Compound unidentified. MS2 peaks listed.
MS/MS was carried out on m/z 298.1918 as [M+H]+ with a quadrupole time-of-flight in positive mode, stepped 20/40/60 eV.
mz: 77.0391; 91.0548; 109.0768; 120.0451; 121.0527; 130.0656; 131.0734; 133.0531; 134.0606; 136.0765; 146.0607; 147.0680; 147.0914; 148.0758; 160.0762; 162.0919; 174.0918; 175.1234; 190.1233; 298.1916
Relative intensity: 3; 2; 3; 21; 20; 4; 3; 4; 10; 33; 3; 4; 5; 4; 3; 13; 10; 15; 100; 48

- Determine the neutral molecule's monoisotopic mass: 297.1841
- Parent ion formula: C18H24N3O+
- MS2 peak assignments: 190.1233 C12H16NO+, 136.0765 C8H10NO+, 120.0451 C7H6NO+
- Label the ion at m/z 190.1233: C12H16NO+
- What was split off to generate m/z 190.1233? C6H8N2
- Write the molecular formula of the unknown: C18H23N3O
- RDBE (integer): 9
- Key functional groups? methoxy; aniline nitrogen; benzene ring; pyridine; piperidine
- Which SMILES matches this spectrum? COc1ccccc1N1CCC(Nc2cc(C)ccn2)CC1
